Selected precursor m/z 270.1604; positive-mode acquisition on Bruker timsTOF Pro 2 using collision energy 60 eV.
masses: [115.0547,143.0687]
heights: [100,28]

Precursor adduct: [M+H]+. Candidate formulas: C16H19N3O (+1.2 ppm), C13H20FN3O2 (-3.1 ppm), C14H24NO2P (-5.0 ppm), C15H24ClNO (-5.6 ppm), C11H19F4N3 (+6.0 ppm); 13 CHNOPSFCl formulas within 10 ppm. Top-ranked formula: C16H19N3O. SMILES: Cc1ccc2cc(C(=O)NCC3(CN)CC3)ccc2n1.
